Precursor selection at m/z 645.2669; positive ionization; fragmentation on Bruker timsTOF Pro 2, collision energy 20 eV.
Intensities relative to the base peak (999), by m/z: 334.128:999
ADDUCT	[2M+Na]+
NEUTRAL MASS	311.1382
FORMULA	C16H17N5O2
FRAGMENTS	334.128 C16H17N5NaO2+
